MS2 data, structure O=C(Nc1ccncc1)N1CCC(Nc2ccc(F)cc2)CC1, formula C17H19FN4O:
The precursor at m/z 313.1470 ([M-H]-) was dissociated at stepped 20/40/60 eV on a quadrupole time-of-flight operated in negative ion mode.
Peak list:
<peaks>
mass=93.046, height=4 = C5H5N2-
mass=110.042, height=46 = C6H5FN-
mass=119.025, height=4 = C6H3N2O-
mass=134.042, height=20 = C8H5FN-
mass=136.057, height=52 = C8H7FN-
mass=162.072, height=3 = C10H9FN-
mass=191.099, height=4 = C11H12FN2-
mass=193.115, height=65 = C11H14FN2-
mass=313.147, height=100 = C17H18FN4O-
</peaks>
